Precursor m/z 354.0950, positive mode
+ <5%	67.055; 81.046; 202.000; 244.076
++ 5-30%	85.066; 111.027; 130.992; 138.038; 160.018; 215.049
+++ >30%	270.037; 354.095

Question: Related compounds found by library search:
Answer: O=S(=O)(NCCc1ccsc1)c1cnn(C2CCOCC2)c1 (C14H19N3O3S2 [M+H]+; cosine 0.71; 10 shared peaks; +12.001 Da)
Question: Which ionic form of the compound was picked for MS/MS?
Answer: [M+H]+
Question: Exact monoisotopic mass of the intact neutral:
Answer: 353.0868
Question: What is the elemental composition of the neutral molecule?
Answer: C15H19N3O3S2
Question: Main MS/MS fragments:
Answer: 270.037 C10H12N3O2S2+, 215.049 C8H11N2O3S+, 138.038 C7H8NS+, 130.992 C3H3N2O2S+, 111.027 C6H7S+, 85.066 C5H9O+, 81.046 C4H5N2+, 67.055 C5H7+
Question: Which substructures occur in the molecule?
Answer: sulfonamide; thiophene; pyrazole
Question: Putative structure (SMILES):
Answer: O=S(=O)(c1cnn(C2CCOCC2)c1)N1CCc2sccc2C1
Question: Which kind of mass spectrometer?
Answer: Bruker timsTOF Pro 2
Question: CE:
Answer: 20/40/60 eV combined
Question: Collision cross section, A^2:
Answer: 175.0
